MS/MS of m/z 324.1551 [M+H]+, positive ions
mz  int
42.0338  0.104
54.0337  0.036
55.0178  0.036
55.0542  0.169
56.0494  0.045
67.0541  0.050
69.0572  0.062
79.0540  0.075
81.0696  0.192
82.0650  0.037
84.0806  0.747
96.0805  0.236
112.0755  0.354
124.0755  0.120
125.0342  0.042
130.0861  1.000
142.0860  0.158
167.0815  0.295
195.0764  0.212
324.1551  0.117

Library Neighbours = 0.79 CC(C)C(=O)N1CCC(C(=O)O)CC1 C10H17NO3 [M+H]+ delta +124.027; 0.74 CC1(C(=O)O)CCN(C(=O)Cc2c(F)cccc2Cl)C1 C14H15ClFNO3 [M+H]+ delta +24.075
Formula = C15H21N3O5
Fragments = 167.0815 C8H11N2O2+; 130.0861 C6H12NO2+; 112.0755 C6H10NO+; 96.0805 C6H10N+; 84.0806 C5H10N+
Smiles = CC1(C(=O)O)CCN(C(=O)C2CCC3(CC2)NC(=O)NC3=O)C1
Instrument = Orbitrap ID-X, MSn scans merged into one pseudo-MS2
Collision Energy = merged NCE 20/30/40/60
